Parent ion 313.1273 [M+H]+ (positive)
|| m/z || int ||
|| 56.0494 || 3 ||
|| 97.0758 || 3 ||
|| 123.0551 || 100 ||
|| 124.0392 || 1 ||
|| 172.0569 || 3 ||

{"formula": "C14H15F3N4O", "fragments": "123.0551 C6H7N2O+", "smiles": "Cc1c(C(=O)NC(C)c2ccc(C(F)(F)F)nc2)cnn1C", "instrument": "Orbitrap ID-X", "collision_energy": "NCE 60%"}
